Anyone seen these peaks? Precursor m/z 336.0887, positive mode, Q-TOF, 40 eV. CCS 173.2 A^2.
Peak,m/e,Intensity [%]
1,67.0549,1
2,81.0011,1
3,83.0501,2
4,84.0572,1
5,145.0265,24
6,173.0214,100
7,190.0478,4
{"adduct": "[M+H]+", "neutral_mass": "335.0803", "candidate_formulas": "C14H14ClF4N3 (+0.6 ppm), C14H16F3NO3S (+3.4 ppm), C16H17NO5S (-3.9 ppm), C13H18FNO6S (-7.4 ppm); 79 CHNOPSFCl formulas within 10 ppm", "formula": "C14H16F3NO3S", "smiles": "CS(=O)(=O)CC1(CNC(=O)c2ccc(C(F)(F)F)cc2)CC1"}
